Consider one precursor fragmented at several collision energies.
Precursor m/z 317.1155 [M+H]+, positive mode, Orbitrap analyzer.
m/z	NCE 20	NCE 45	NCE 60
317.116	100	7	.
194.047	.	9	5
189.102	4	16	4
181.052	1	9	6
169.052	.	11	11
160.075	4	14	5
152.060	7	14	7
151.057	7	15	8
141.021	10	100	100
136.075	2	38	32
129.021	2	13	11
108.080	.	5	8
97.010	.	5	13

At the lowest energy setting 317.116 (C16H18ClN4O+) is the base peak; at the highest, 141.021 (C6H6ClN2+) is.
{"fragments": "189.102 C11H13N2O+; 169.052 C8H10ClN2+; 160.075 C10H10NO+; 141.021 C6H6ClN2+; 129.021 C5H6ClN2+", "formula": "C16H17ClN4O", "smiles": "O=c1cc2c(nn1CC1CN(c3ccncc3Cl)C1)CCC2"}
